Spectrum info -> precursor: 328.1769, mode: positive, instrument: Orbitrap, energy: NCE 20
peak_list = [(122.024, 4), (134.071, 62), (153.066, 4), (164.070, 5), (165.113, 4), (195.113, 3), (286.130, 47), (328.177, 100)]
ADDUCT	[M+H]+
NEUTRAL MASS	327.1695
PRECURSOR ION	C17H22N5O2+
FRAGMENTS	286.130 C14H16N5O2+, 165.113 C8H13N4+, 164.070 C9H10NO2+, 153.066 C7H9N2O2+, 134.071 C7H8N3+, 122.024 C6H4NO2+
NEUTRAL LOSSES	C3H6 (propene) to 286.130
FORMULA	C17H21N5O2
RDBE	10
GROUPS	amide; aniline nitrogen; pyridine
SMILES	CC(C)Oc1ccc(C(=O)N(C)C2CN(c3cnccn3)C2)cn1
